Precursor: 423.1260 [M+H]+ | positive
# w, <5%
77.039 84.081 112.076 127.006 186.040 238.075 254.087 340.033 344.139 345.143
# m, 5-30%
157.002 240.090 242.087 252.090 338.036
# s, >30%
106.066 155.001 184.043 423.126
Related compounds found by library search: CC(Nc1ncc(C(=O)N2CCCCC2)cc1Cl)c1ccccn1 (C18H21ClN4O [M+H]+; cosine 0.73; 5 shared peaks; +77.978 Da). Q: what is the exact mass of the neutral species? 422.1179. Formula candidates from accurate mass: C19H23ClN4O3S (+1.9 ppm), C13H19FN6O9 (-2.4 ppm), C15H27N4O4PS2 (-5.7 ppm); 232 CHNOPSFCl formulas within 10 ppm. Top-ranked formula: C19H23ClN4O3S. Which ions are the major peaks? 338.036 C14H13ClN3O3S+; 252.090 C12H15ClN3O+; 240.090 C11H15ClN3O+; 184.043 C8H10NO2S+; 155.001 C6H4ClN2O+; 127.006 C5H4ClN2+; 106.066 C7H8N+; 84.081 C5H10N+. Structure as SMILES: CS(=O)(=O)Nc1ccc(CNc2ncc(C(=O)N3CCCCC3)cc2Cl)cc1. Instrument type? Bruker timsTOF Pro 2. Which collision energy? stepped 20/40/60 eV. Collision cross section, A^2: 193.9.
